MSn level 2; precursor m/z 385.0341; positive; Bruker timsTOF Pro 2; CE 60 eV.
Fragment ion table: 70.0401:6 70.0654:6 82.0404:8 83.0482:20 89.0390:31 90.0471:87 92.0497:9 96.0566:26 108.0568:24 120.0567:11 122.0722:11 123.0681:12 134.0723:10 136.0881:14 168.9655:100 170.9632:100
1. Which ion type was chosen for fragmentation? [M+H]+
2. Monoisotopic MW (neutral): 384.0256
3. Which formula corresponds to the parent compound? C14H17BrN4O2S
4. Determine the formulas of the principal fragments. 168.9655 C7H6Br+, 90.0471 C7H6+, 89.0390 C7H5+
5. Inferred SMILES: Cc1cc(Br)ccc1S(=O)(=O)N1CCCCC1c1nc[nH]n1
6. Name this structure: 1-(4-bromo-2-methylbenzenesulfonyl)-2-(1H-1,2,4-triazol-3-yl)piperidine
